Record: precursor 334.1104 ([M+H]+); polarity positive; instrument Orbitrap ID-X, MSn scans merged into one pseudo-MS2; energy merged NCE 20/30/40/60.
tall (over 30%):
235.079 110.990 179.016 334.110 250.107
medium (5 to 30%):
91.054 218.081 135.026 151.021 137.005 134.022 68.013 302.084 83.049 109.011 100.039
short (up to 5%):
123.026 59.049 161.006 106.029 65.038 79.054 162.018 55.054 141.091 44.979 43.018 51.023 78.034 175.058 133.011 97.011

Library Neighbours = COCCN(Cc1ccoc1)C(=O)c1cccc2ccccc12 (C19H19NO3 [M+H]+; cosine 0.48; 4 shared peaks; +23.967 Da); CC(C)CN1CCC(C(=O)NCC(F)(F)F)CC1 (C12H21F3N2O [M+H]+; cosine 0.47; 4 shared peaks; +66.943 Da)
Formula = C17H19NO4S
Smiles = COC(=O)C1=C(N)OC2=C(C(=O)CC(C)(C)C2)C1c1cccs1
Name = methyl 2-amino-7,7-dimethyl-5-oxo-4-(thiophen-2-yl)-5,6,7,8-tetrahydro-4H-chromene-3-carboxylate
